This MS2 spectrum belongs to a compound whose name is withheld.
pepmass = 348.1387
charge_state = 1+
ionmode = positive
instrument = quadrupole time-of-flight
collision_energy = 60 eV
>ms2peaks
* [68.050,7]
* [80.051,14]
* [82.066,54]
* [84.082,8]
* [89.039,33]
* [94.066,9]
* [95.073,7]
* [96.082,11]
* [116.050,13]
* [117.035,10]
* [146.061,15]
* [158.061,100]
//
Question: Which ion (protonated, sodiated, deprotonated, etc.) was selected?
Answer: [M+H]+
Question: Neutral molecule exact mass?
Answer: 347.1304
Question: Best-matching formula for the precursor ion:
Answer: C17H22N3O3S+
Question: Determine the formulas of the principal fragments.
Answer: 158.061 C10H8NO+; 146.061 C9H8NO+; 116.050 C8H6N+; 82.066 C5H8N+; 80.051 C5H6N+
Question: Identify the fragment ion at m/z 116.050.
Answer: C8H6N+
Question: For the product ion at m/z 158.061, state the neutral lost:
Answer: C7H14N2O2S
Question: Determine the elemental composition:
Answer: C17H21N3O3S
Question: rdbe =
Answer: 9
Question: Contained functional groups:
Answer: tertiary amine, sulfonamide, benzene ring, piperazine, pyrrolidine
Question: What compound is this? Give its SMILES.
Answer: Cc1nc(-c2ccc(S(=O)(=O)N3C4CCC3CN(C)C4)cc2)co1
